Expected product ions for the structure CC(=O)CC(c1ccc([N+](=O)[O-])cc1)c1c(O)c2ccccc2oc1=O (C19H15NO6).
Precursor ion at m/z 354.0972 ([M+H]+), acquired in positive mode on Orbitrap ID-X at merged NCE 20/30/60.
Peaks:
163.039 100 C9H7O3+
296.056 43 C16H10NO5+
121.028 33 C7H5O2+
249.054 21 C16H9O3+
192.066 13 C10H10NO3+
221.060 8 C15H9O2+
95.049 6
154.078 5
354.097 5 C19H16NO6+
91.054 4 C7H7+
43.018 3 C2H3O+
194.073 3
